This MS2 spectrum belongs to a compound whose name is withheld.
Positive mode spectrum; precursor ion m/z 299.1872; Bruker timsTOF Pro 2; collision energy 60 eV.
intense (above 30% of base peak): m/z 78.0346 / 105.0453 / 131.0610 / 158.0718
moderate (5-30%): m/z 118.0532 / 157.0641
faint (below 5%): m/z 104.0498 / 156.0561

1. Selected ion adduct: [M+H]+
2. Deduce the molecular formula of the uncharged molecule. C17H22N4O
3. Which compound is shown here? 2-cyclopropyl-N-{[1-(pyridin-2-yl)-1H-pyrazol-5-yl]methyl}oxan-4-amine
4. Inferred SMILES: C1CC1C1CC(NCc2ccnn2-c2ccccn2)CCO1
